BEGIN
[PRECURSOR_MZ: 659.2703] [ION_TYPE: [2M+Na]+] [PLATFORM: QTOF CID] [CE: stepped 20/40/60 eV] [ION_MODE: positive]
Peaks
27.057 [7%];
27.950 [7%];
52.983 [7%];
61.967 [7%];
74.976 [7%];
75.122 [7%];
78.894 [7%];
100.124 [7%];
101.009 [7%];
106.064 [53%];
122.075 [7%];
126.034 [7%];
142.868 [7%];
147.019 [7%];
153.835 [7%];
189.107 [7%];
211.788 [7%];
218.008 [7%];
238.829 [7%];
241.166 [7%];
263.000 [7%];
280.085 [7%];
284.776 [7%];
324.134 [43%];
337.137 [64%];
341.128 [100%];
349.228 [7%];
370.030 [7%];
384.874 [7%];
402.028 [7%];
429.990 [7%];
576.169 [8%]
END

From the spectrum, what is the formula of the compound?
C17H22N2O2S
Predicted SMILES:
CC(CNC(=O)CCC1CCCO1)c1nc2ccccc2s1
